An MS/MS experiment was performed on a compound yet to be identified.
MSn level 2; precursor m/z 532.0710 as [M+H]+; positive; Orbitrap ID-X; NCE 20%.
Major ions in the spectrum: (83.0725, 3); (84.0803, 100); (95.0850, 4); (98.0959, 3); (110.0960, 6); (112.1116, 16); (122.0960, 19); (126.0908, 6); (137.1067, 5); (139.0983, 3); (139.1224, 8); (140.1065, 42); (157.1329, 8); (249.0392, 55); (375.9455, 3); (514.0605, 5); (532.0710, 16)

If [M+H]+ is correct, the neutral compound is 532.0710 - 1.0073 = 531.0637 Da.
Elemental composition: C21H21F3IN3O2, +1.3 ppm, RDBE 11.
Consistent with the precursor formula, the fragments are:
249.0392 C13H6F3NO+, loss of C8H16IN2O
157.1329 C8H17N2O+, loss of C13H5F3INO
140.1065 C8H14NO+, loss of C13H8F3IN2O
139.1224 C8H15N2+, loss of C13H7F3INO2
126.0908 C7H12NO+, loss of C14H10F3IN2O
122.0960 C8H12N+, loss of C13H10F3IN2O2
112.1116 C7H14N+, loss of C14H8F3IN2O2
110.0960 C7H12N+, loss of C14H10F3IN2O2
84.0803 C5H10N+, loss of C16H12F3IN2O2; tetrahydropyridinium (piperidine type)
Substructures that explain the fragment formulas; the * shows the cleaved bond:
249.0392 *C(=O)c1ccc(F)c(F)c1Nc1ccc(*)cc1F
157.1329 *N1CC(O)(C2CCCCN2)C1
140.1065 *CC(O)(C*)C1CCCCN1
139.1224 *N1CC(*)(C2CCCCN2)C1
These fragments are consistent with Cobimetinib, C21H21F3IN3O2 (O=C(c1ccc(F)c(F)c1Nc1ccc(I)cc1F)N1CC(O)(C2CCCCN2)C1).
